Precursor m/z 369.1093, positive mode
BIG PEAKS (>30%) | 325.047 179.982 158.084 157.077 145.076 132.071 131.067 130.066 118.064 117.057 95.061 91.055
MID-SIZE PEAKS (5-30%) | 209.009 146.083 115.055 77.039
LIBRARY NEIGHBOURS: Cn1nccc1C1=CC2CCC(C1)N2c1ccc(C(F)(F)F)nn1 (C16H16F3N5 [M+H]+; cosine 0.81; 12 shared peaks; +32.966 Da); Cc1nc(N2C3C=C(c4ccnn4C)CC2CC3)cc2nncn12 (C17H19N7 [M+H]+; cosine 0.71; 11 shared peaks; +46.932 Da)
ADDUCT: [M+H]+
NEUTRAL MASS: 368.1016
FORMULA: C17H16ClF3N4
FRAGMENTS: 325.047 C14H9ClF3N4+; 179.982 C6H2ClF3N+; 158.084 C10H10N2+; 157.077 C10H9N2+; 145.076 C9H9N2+; 130.066 C9H8N+; 118.064 C8H8N+; 91.055 C7H7+
SMILES: Cn1nccc1C1=CC2CCC(C1)N2c1ncc(C(F)(F)F)cc1Cl
INSTRUMENT: Bruker timsTOF Pro 2
COLLISION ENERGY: 60 eV
CCS: 183.9
